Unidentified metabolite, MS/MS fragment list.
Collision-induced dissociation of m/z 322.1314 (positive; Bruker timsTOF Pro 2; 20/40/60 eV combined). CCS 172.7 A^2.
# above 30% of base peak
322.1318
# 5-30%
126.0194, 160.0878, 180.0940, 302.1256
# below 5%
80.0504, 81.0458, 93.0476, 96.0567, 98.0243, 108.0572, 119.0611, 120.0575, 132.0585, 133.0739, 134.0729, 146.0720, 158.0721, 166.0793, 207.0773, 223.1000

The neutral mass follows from [M+H]+ as 322.1314 - 1.0073 = 321.1241 Da.
44 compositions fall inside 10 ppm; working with C14H16FN5O3 (+1.3 ppm; RDBE 9).
Working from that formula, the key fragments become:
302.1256 C14H16N5O3+, loss of hydrogen fluoride (FH)
180.0940 C9H11FN3+, loss of C5H6N2O3
126.0194 C5H4NO3+, loss of C9H13FN4
Record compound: N-{[(2S,4S)-4-fluoro-1-(pyridazin-3-yl)pyrrolidin-2-yl]methyl}-3-methoxy-1,2-oxazole-5-carboxamide [C14H16FN5O3] COc1cc(C(=O)NCC2CC(F)CN2c2cccnn2)on1
Chiral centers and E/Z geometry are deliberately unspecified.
